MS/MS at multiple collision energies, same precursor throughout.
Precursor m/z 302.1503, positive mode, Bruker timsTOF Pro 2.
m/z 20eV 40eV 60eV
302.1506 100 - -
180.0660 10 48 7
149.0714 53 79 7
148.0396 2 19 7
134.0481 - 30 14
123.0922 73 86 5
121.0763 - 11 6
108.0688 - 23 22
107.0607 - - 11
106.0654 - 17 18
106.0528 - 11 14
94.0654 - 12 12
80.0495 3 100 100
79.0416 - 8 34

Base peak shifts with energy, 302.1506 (C16H20N3O3+) first, then 80.0495 (C5H6N+) at the top of the ramp.
{"adduct": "[M+H]+", "fragments": "180.0660 C9H10NO3+, 149.0714 C8H9N2O+, 148.0396 C8H6NO2+, 134.0481 C7H6N2O+, 123.0922 C7H11N2+, 121.0763 C7H9N2+, 108.0688 C6H8N2+, 107.0607 C6H7N2+", "formula": "C16H19N3O3", "smiles": "COC(=O)c1c(C)[nH]c(C(=O)NC(C)c2ccncc2)c1C"}
